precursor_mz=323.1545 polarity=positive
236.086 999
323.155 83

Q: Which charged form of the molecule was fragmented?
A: [M+H]+
Q: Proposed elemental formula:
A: C15H22N4O2S
Q: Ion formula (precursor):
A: C15H23N4O2S+
Q: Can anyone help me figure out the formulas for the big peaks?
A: 236.086 C11H14N3OS+
Q: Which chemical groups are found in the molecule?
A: amide, thioether, morpholine
Q: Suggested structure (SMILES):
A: C1(c2nnc(SC(C)C(=O)N3CCOCC3)n2C2CC2)CC1
Q: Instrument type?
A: Bruker timsTOF Pro 2
Q: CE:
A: 20 eV
Q: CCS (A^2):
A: 175.5
